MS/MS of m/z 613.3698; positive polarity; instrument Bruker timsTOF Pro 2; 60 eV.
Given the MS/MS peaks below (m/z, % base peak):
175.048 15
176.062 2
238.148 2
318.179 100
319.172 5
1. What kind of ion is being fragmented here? [2M+Na]+
2. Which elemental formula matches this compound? C15H25N3O3
3. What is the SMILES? Cc1nc(CNC(=O)NC2CC(C)(C)OC2(C)C)oc1C
